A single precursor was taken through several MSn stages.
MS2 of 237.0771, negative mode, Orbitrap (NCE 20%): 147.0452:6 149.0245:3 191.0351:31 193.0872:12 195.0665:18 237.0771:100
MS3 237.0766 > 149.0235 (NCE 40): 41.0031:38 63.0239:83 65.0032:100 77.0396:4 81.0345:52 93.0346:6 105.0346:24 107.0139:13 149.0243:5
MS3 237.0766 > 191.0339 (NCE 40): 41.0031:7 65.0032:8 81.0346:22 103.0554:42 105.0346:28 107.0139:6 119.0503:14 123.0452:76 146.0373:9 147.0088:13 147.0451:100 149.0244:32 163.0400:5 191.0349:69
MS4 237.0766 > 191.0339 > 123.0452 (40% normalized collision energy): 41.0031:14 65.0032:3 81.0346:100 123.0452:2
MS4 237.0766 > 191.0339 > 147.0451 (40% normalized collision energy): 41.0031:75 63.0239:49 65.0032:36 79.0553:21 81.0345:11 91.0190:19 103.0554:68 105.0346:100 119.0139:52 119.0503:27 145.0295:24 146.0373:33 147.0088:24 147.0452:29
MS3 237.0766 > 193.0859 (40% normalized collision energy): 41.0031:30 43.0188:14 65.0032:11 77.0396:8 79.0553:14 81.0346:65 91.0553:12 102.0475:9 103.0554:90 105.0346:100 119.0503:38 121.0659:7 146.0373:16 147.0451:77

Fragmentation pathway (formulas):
C12H13O5- -(C4H8O2)-> C8H5O3-
C12H13O5- -(C2H6O)-> C10H7O4- -(C3O2)-> C7H7O2-
C12H13O5- -(C2H6O)-> C10H7O4- -(CO2)-> C9H7O2-
C12H13O5- -(CO2)-> C11H13O3-
Adduct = [M-H]-
Formula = C12H14O5
Smiles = CCOC(=O)Cc1cc(O)cc(O)c1C(C)=O
Name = Curvulin
Main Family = Pleosporaceae
